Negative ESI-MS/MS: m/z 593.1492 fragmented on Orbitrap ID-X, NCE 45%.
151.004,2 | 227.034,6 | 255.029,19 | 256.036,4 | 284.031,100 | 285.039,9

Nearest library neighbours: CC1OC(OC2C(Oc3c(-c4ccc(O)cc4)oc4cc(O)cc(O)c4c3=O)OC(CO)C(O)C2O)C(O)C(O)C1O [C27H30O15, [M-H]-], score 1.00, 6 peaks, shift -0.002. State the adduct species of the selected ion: [M-H]-. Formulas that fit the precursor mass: C20H32ClF4N6O4PS (-0.5 ppm), C19H33F2N4O11PS (-1.3 ppm), C25H33Cl2F5O6 (-1.6 ppm), C33H27F4O4P (-3.1 ppm), C27H30O15 (-3.4 ppm); 448 CHNOPSFCl formulas within 5 ppm. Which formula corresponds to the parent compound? C27H30O15. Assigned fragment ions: 285.039 C15H9O6-, 284.031 C15H8O6-, 255.029 C14H7O5-. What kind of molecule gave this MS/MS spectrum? Flavonoids / Flavonoid glycosides. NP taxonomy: Shikimates and Phenylpropanoids; Flavonoids. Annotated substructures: phenol, alcohol, glycoside, benzene ring. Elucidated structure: CC1OC(OC2C(Oc3cc(O)c4c(=O)c(O)c(-c5ccc(O)cc5)oc4c3)OC(CO)C(O)C2O)C(O)C(O)C1O. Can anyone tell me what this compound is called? kaempferol-7-O-hexosyl(1-2)deoxyhexoside. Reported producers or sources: Camellia sinensis.
